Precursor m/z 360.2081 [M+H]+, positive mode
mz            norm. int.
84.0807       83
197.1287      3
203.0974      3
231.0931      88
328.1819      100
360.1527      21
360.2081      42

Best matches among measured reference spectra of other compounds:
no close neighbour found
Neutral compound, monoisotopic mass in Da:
359.2009
Neutral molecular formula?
C20H26FN3O2
Annotate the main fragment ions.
328.1819 C19H23FN3O+, 231.0931 C13H12FN2O+, 197.1287 C10H17N2O2+, 84.0807 C5H10N+
Instrument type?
Orbitrap ID-X
Which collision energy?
NCE 20
